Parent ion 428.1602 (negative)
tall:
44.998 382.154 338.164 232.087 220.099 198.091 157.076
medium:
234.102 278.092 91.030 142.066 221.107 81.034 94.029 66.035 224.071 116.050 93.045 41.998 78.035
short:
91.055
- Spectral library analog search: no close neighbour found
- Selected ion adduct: [M+HCOO]-
- Formula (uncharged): C24H21N3O2
- Losses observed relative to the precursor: CH2O2 (formic acid from the adduct) to 382.154
- Degrees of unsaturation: 16
- SMILES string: n1(Cc2ccccc2C)cccc(C(=O)Nc2cc(C)nc3ccccc23)c1=O
- Which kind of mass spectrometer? Orbitrap ID-X, MSn scans merged into one pseudo-MS2
- Energy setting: merged NCE 15/20/40/60
